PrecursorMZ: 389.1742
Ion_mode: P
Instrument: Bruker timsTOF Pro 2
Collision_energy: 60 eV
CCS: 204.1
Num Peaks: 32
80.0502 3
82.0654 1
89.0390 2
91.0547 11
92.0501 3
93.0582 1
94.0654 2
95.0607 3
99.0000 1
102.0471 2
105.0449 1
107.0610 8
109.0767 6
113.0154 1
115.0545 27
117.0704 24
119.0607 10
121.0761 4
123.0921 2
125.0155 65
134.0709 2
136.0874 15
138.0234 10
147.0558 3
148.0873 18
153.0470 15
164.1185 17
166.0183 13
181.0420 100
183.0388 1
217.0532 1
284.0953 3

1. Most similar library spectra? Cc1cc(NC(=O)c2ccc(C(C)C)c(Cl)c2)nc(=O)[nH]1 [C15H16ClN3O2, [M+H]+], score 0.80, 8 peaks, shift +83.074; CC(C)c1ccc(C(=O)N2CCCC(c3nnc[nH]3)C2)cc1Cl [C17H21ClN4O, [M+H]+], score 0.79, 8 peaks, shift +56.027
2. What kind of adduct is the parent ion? [M+H]+
3. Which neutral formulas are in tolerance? C20H25ClN4O2 (+0.8 ppm), C15H33O7PS (-4.0 ppm), C22H25FO5 (-4.3 ppm); 105 CHNOPSFCl formulas within 10 ppm
4. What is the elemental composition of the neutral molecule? C20H25ClN4O2
5. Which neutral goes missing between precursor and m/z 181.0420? C10H16N4O
6. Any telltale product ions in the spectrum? 125.0155 = chlorobenzyl; 91.0547 = benzyl/tropylium
7. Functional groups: amide; benzene ring; pyrazole; aryl chloride
8. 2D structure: N1(C(=O)c2ccc(C(C)C)c(Cl)c2)CCc2c(cnn2C)C1C(=O)N(C)C
